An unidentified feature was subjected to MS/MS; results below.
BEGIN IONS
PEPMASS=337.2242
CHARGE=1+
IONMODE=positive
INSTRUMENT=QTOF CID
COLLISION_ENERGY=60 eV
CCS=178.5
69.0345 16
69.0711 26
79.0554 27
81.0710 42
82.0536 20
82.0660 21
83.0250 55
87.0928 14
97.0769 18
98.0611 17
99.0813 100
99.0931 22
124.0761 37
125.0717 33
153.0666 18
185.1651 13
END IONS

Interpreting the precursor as [M+H]+ gives M = 337.2242 - 1.0073, i.e. 336.2169 Da.
Mass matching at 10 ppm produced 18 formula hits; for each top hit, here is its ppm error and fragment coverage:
C10H28N10OS +0.3 ppm, 100%
C17H28N4O3 +2.3 ppm, 100%
C11H29N8O2P +5.4 ppm, 96%
C12H26F2N8O -8.4 ppm, 100%
C22H28N2O -9.6 ppm, 96%
Equal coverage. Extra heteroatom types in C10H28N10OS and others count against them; C17H28N4O3 stands (+2.3 ppm, RDBE 6).
What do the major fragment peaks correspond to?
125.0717 C6H9N2O+, loss of C11H20N2O2
124.0761 C7H10NO+, loss of C10H19N3O2
99.0813 C6H11O+, loss of C11H18N4O2
83.0250 C3H3N2O+, loss of C14H26N2O2
81.0710 C6H9+, loss of C11H20N4O3
79.0554 C6H7+, loss of C11H22N4O3
69.0711 C5H9+, loss of C12H20N4O3
Pieces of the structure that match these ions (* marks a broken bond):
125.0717 *CCCc1nc(C)no1
99.0813 *CC1CCOCC1
83.0250 *c1nc(C)no1
Formula C17H28N4O3 - structure Cc1noc(CCCC(=O)N2CCN(CC3CCOCC3)CC2)n1.
